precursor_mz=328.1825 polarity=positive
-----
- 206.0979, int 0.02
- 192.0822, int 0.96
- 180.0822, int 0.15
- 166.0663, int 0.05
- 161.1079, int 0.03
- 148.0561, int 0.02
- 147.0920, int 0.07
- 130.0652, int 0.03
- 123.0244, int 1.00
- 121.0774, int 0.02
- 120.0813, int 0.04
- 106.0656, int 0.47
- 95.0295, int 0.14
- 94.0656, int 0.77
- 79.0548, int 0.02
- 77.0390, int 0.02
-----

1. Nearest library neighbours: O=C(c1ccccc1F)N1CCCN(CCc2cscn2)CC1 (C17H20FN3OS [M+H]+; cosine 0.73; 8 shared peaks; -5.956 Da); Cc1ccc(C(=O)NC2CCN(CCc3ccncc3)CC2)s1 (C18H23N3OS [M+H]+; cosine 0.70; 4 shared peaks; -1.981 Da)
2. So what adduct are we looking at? [M+H]+
3. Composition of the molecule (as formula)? C19H22FN3O
4. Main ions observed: 192.0822 C11H11FNO+; 180.0822 C10H11FNO+; 123.0244 C7H4FO+; 106.0656 C7H8N+; 94.0656 C6H8N+
5. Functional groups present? amide, tertiary amine, benzene ring, pyridine, aryl fluoride
6. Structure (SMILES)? Cc1cnccc1CN1CCCN(C(=O)c2cccc(F)c2)CC1
7. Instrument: Bruker timsTOF Pro 2
8. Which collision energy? 40 eV
9. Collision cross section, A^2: 181.6
